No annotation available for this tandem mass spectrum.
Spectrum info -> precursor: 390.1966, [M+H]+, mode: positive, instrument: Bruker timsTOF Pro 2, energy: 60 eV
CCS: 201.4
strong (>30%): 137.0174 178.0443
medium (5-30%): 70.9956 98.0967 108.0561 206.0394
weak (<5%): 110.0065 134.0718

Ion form [M+H]+; neutral M computed as 390.1966 - 1.0073 = 389.1893.
Of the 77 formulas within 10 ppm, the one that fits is C19H27N5O2S (+2.0 ppm, RDBE 9).
Given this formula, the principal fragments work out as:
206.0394 C9H8N3OS+, loss of C10H20N2O
178.0443 C8H8N3S+, loss of C11H20N2O2
137.0174 C6H5N2S+, loss of C13H23N3O2
98.0967 C6H12N+, loss of C13H16N4O2S
Fragment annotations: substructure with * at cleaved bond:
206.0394 *C(=O)c1sc(-c2cnn(C)c2)nc1C
178.0443 *c1sc(-c2cnn(C)c2)nc1C
98.0967 *CN1CCC(*)CC1
Taken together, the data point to Cc1nc(-c2cnn(C)c2)sc1C(=O)NC1CCN(CC2CCOC2)CC1 (C19H27N5O2S).
